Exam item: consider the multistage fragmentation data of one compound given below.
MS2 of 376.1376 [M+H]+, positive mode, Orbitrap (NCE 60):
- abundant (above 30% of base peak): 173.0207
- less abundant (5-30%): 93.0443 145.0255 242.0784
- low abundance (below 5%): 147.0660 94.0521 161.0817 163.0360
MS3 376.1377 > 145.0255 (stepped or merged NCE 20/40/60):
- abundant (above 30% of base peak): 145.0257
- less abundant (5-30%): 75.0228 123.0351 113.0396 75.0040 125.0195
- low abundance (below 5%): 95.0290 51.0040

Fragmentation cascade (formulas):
C18H17F3N5O+ -(C11H13N5O)-> C7H4F3+
Q: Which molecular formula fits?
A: C18H16F3N5O
Q: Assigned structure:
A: O=C(c1ccc(C(F)(F)F)cc1)N1CCN(c2nnc3ccccn23)CC1
Q: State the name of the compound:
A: 1-{[1,2,4]TRIAZOLO[4,3-A]PYRIDIN-3-YL}-4-[4-(TRIFLUOROMETHYL)BENZOYL]PIPERAZINE
